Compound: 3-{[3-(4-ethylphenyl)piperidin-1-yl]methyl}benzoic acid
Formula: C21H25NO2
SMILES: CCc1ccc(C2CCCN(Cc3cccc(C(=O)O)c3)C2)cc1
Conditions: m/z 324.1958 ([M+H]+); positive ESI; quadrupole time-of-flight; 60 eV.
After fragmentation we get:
strong (>30%): 77.039 135.044
medium (5-30%): 79.054 89.039 91.055 107.050 117.070 119.086
